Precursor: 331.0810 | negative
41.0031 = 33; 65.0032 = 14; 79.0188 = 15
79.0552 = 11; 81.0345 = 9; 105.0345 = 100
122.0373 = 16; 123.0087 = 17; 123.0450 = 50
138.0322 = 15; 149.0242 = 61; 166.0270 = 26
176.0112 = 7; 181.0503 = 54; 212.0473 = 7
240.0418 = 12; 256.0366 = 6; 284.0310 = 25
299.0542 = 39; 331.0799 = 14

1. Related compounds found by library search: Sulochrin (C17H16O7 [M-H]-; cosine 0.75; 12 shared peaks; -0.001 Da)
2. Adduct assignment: [M-H]-
3. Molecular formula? C17H16O7
4. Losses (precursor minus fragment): CH4O (methanol) to 299.0542
5. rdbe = 10
6. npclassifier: Polyketides > Aromatic polyketides > Benzophenones
7. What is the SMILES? COC(=O)c1cc(OC)cc(O)c1C(=O)c1c(O)cc(C)cc1O
8. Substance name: Isosulochrin
9. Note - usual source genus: Pestalotiopsis
10. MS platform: Orbitrap ID-X, MSn scans merged into one pseudo-MS2
11. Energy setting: merged NCE 20/30/40/60
